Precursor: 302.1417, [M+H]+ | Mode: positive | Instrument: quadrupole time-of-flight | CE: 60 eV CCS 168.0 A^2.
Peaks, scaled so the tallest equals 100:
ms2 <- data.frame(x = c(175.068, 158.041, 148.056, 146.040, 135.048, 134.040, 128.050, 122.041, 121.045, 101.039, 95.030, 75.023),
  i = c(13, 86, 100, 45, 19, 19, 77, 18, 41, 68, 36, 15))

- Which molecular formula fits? C15H16FN5O
- Functional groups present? aniline nitrogen; benzene ring; pyrazole; aryl fluoride
- What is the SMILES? CCCc1nnc(NCc2c[nH]nc2-c2ccccc2F)o1
- Name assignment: N-{[3-(2-fluorophenyl)-1H-pyrazol-4-yl]methyl}-5-propyl-1,3,4-oxadiazol-2-amine
